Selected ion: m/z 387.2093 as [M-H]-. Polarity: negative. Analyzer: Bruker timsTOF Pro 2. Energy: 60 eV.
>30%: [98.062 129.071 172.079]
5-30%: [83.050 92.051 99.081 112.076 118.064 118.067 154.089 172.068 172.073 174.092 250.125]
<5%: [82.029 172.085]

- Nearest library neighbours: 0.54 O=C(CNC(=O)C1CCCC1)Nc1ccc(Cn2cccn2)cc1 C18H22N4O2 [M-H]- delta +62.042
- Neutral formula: C22H29FN2O3
- Interpreted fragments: 129.071 C10H9-, 118.067 C5H9FNO-, 99.081 C6H11O-, 98.062 C5H8NO-, 83.050 C5H7O-
- Resolved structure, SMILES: CC(C)C(F)C(=O)NCC1(O)CCN(C(=O)c2ccc3c(c2)CCC=C3)CC1
- Molecule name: N-{[1-(7,8-dihydronaphthalene-2-carbonyl)-4-hydroxypiperidin-4-yl]methyl}-2-fluoro-3-methylbutanamide
